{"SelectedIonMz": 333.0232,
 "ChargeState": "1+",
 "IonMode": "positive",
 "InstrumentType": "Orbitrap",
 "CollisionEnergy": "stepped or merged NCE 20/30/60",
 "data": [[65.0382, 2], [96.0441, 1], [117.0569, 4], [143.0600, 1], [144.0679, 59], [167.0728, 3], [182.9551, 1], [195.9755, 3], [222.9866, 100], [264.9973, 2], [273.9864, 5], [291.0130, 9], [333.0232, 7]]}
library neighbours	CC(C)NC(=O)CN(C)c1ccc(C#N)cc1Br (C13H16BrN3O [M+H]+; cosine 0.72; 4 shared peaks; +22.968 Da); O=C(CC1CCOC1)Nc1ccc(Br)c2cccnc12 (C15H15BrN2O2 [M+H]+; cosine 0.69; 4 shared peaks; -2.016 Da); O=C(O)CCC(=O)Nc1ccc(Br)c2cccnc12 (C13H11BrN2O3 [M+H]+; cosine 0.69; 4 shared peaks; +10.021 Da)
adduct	[M+H]+
formula	C15H13BrN2O2
fragments	291.0130 C13H12BrN2O+, 273.9864 C13H9BrNO+, 222.9866 C9H8BrN2+, 144.0679 C9H8N2+, 117.0569 C8H7N+
neutral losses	C2H2O (ketene) to 291.0130
groups	amide; benzene ring; furan; aryl bromide
smiles	CC(=O)N1N=C(c2ccc(Br)cc2)CC1c1ccco1
